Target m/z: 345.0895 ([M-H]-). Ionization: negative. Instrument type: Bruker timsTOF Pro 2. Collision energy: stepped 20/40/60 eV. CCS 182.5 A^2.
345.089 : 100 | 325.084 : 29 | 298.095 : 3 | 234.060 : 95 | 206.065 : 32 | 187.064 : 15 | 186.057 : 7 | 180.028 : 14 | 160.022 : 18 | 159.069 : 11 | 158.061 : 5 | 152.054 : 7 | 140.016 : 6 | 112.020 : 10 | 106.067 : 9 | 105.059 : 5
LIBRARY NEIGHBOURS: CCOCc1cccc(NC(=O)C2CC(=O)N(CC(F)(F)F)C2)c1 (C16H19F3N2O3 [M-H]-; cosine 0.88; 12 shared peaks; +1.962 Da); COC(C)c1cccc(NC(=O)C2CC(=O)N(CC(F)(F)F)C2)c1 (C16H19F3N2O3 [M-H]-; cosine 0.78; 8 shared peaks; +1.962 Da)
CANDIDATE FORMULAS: C10H15FN8O3S (-1.2 ppm), C15H17F3N2O2S (+1.4 ppm), C15H20FO6P (-4.0 ppm), C15H20F2N2OS2 (-5.0 ppm), C9H16F2N4O8 (+9.1 ppm); 101 CHNOPSFCl formulas within 10 ppm
FORMULA: C15H17F3N2O2S
PRECURSOR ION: C15H16F3N2O2S-
FRAGMENTS: 325.084 C15H15F2N2O2S-, 234.060 C12H12NO2S-, 206.065 C11H12NOS-
RDBE: 7
SMILES: c1ccc(NC(=O)C2CC(=O)N(CC(F)(F)F)C2)cc1CSC
